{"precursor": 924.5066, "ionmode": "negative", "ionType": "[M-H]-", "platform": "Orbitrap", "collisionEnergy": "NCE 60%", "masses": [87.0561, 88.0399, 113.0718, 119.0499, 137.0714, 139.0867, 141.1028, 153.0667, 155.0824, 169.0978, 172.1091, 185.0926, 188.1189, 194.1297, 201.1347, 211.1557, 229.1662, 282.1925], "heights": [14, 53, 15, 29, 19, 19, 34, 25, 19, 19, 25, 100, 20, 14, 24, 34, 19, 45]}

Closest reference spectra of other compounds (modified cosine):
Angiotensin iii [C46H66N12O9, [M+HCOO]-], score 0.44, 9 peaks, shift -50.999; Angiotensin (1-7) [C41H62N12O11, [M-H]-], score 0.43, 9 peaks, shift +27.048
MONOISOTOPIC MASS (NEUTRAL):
925.5134
Which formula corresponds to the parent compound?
C43H67N13O10
What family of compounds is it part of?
Organic Polymers / Polypeptides
Which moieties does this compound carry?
carboxylic acid, amide, phenol, secondary amine, guanidine, benzene ring, pyrrolidine
Candidate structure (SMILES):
CCC(C)C(NC(=O)C(Cc1ccc(O)cc1)NC(=O)C(NC(=O)C(CCCN=C(N)N)NC(=O)CNC)C(C)C)C(=O)NC(Cc1cnc[nH]1)C(=O)N1CCCC1C(=O)NC(C)C(=O)O
